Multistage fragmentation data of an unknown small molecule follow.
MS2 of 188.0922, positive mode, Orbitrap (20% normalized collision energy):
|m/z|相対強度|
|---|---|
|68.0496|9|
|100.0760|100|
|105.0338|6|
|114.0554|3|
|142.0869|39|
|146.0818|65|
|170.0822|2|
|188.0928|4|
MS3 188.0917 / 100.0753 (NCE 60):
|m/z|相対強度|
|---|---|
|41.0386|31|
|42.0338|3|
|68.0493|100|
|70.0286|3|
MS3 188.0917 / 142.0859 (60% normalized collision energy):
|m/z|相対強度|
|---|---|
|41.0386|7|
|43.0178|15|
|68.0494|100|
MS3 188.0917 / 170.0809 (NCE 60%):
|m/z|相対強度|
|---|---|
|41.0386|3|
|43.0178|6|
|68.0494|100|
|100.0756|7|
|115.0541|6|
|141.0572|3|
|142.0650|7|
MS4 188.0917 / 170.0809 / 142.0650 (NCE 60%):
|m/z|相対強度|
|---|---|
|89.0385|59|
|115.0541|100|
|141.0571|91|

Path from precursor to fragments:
C8H14NO4+, minus C3H4O3 gives C5H10NO+
C8H14NO4+, minus CH2O2 gives C7H12NO2+
C8H14NO4+, minus H2O gives C8H12NO3+
Q: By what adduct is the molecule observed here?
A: [M+H]+
Q: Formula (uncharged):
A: C8H13NO4
Q: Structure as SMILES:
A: COC1CC(C(=O)O)N(C(C)=O)C1
